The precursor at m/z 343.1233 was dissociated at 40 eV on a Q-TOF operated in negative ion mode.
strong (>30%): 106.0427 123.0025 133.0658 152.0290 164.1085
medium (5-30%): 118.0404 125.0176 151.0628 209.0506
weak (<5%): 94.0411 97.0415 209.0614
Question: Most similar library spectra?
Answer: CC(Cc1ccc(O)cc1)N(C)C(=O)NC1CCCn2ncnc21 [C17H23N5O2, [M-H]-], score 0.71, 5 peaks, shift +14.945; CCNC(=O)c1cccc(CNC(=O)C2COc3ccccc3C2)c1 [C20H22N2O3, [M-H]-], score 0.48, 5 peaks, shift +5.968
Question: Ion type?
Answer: [M-H]-
Question: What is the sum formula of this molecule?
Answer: C17H20N4O2S
Question: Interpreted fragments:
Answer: 164.1085 C10H14NO-, 152.0290 C6H6N3S-, 123.0025 C5H3N2S-
Question: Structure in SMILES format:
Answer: CC(Cc1ccc(O)cc1)N(C)C(=O)NCc1cn2ccsc2n1
